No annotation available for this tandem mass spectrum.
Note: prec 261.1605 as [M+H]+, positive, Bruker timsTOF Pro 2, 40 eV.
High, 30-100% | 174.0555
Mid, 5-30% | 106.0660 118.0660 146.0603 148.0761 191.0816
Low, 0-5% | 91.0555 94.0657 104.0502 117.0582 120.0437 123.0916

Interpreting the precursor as [M+H]+ gives M = 261.1605 - 1.0073, i.e. 260.1532 Da.
Entry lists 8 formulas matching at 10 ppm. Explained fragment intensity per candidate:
C15H20N2O2 +2.9 ppm, 100%
C10H21ClN6 +6.2 ppm, 82%
C8H17FN8O +8.8 ppm, 90%
Best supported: C15H20N2O2, mass error +2.9 ppm, RDBE 7.
What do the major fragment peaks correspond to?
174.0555 C10H8NO2+, loss of C5H13N
148.0761 C9H10NO+, loss of C6H11NO
146.0603 C9H8NO+, loss of C6H13NO
118.0660 C8H8N+, loss of C7H13NO2
106.0660 C7H8N+, loss of C8H13NO2
Matched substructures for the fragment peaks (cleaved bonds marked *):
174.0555 *C(=O)c1ccc2c(c1)CCC(=O)N2
148.0761 *c1ccc2c(c1)CCC(=O)N2
146.0603 *c1ccc2c(c1)CCC(=O)N2
All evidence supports C15H20N2O2 with the connectivity CCC(C)(C)NC(=O)c1ccc2c(c1)CCC(=O)N2.
